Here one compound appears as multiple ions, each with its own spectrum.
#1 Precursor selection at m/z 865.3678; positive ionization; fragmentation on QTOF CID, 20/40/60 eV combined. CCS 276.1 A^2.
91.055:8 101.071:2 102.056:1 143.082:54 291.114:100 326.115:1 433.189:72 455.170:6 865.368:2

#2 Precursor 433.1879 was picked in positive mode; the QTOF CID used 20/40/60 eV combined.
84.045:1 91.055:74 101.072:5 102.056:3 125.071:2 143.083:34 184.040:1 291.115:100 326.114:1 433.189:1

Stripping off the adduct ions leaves 432.1803 from 865.3678 as [2M+H]+; 432.1806 from 433.1879 as [M+H]+.
Assigned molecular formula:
C24H24N4O4
Main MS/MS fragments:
from the [2M+H]+ precursor, 291.114 C18H15N2O2+, 143.082 C6H11N2O2+, 91.055 C7H7+
Q: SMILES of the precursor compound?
CC(=O)N1CC(NC(=O)C23CCC(=O)N2c2ccccc2C(=O)N3Cc2ccccc2)C1
